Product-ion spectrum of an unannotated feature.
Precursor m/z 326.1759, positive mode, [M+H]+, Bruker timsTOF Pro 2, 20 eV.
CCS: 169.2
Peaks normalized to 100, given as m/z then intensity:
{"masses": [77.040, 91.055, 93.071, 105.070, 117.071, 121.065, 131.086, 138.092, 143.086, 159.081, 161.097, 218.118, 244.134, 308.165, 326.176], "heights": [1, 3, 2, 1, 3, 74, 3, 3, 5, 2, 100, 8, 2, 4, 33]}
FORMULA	C20H23NO3
SMILES	O=C(N1CCCc2occc2C1)C1(c2ccccc2)CCOCC1
